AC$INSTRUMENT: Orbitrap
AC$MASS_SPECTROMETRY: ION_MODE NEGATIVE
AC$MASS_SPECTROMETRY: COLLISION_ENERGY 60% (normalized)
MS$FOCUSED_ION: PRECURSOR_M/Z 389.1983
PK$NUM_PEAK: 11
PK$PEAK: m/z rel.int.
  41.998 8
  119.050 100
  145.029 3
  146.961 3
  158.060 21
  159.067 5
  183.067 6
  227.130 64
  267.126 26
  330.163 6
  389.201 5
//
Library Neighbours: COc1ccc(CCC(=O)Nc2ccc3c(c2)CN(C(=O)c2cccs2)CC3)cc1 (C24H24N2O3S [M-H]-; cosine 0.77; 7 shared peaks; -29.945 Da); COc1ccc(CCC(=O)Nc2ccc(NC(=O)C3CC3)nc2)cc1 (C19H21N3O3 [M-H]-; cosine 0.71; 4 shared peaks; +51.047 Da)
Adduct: [M-H]-
Neutral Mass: 390.2056
Candidate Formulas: C23H26N4O2 (0.0 ppm), C23H34OS2 (+1.2 ppm), C19H35Cl2F3 (-3.1 ppm), C13H32FN4O6P (+3.1 ppm), C12H29ClF2N8O2 (-3.7 ppm); 39 CHNOPSFCl formulas within 5 ppm
Formula: C23H26N4O2
Fragments: 267.126 C15H15N4O-, 227.130 C13H15N4-, 183.067 C10H7N4-, 159.067 C8H7N4-, 158.060 C8H6N4-, 145.029 C9H5O2-, 119.050 C8H7O-, 41.998 CNO-
Rdbe: 13
Groups: amide; methoxy; benzene ring; piperidine; pyrimidine
Smiles: COc1ccc(CCC(=O)Nc2ccc3ncnc(N4CCCCC4)c3c2)cc1
Name: 3-(4-METHOXYPHENYL)-N-[4-(PIPERIDIN-1-YL)QUINAZOLIN-6-YL]PROPANAMIDE
